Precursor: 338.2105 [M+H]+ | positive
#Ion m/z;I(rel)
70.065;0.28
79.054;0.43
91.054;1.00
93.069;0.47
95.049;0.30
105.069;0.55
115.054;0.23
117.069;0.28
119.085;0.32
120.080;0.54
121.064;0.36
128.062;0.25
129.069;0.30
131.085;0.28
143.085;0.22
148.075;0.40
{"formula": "C22H27NO2", "rdbe": "10", "class": "Lipids and lipid-like molecules > Steroids and steroid derivatives > Estrane steroids", "smiles": "C#CC1(O)CCC2C3CCC4=Cc5oncc5CC4(C)C3CCC21C", "name": "Danatrol", "instrument": "Orbitrap ID-X", "collision_energy": "NCE 60"}
